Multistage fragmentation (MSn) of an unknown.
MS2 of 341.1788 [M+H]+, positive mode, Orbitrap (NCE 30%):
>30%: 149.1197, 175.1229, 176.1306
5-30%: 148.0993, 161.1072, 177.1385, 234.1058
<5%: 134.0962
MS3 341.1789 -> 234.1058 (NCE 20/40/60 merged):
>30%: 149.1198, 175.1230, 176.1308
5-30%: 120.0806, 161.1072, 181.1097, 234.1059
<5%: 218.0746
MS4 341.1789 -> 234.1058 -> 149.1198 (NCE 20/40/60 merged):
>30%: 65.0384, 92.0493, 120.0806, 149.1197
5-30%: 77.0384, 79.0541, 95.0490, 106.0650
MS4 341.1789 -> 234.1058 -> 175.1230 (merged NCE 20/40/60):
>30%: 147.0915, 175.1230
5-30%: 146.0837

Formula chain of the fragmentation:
C19H25N4S+ -(C7H9N)-> C12H16N3S+ -(C2HN2S)-> C10H15N+
C19H25N4S+ -(C7H9N)-> C12H16N3S+ -(CHNS)-> C11H15N2+
1. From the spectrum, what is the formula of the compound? C19H24N4S
2. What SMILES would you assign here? CCN(CC)c1ccc(C=NNC(=S)NCc2ccccc2)cc1
3. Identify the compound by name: 4-(diethylamino)benzaldehyde N-benzylthiosemicarbazone
